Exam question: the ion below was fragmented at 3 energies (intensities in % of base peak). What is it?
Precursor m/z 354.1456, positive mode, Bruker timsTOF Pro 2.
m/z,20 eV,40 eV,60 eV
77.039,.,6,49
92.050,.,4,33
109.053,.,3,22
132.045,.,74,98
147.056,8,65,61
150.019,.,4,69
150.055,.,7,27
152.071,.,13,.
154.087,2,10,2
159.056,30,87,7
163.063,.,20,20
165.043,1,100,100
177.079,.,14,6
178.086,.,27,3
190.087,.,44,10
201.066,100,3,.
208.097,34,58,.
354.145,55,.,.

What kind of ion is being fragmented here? [M+H]+
Give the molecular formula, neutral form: C19H19N3O4
What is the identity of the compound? N-(2,5-dimethoxyphenyl)-3-(4-oxo-1,4-dihydrocinnolin-1-yl)propanamide
Compound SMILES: COc1ccc(OC)c(NC(=O)CCn2ncc(=O)c3ccccc32)c1
